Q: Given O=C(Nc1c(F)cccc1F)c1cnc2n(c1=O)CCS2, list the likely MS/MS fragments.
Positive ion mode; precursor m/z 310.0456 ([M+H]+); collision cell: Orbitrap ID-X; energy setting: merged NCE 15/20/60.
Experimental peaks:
86.0055 ... 10
103.0321 ... 16
104.0161 ... 3
113.0165 ... 12
131.0271 ... 6
181.0067 ... 16
199.0172 ... 100
310.0455 ... 7
